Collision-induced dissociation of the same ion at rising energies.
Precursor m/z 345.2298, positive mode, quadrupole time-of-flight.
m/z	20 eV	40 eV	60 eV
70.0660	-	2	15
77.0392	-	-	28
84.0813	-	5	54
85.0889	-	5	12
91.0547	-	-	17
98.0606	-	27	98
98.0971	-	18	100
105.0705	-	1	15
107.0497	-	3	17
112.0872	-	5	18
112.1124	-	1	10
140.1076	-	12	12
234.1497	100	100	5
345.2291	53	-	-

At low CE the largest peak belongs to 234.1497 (C14H20NO2+); by high CE, 98.0971 (C6H12N+) is largest.
1. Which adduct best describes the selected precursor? [M+H]+
2. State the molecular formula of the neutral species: C19H28N4O2
3. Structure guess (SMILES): n1(C)c(CC)nnc1CN1CC(COc2ccccc2)OC(C)(C)C1
